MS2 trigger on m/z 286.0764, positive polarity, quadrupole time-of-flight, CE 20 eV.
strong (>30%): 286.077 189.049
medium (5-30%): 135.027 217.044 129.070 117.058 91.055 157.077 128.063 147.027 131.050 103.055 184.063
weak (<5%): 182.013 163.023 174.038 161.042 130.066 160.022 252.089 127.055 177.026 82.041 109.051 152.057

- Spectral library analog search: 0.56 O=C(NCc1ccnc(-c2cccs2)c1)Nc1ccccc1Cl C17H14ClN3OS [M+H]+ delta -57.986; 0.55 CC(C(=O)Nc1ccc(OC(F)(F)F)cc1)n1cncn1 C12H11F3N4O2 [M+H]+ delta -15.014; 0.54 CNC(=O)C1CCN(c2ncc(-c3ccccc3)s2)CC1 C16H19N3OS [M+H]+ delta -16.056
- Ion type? [M+H-CH3OH]+
- Formula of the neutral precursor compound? C14H15N5O2S
- Write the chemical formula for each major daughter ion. 217.044 C11H9N2OS+, 189.049 C10H9N2S+, 147.027 C9H7S+, 135.027 C8H7S+, 91.055 C7H7+
- Do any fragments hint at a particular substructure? 91.055 = benzyl/tropylium
- Functional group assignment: methoxy, thioether, benzene ring
- Any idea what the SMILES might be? COC(CSc1nnc(Cn2cncn2)o1)c1ccccc1
- Identified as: 2-[(2-methoxy-2-phenylethyl)sulfanyl]-5-[(1H-1,2,4-triazol-1-yl)methyl]-1,3,4-oxadiazole
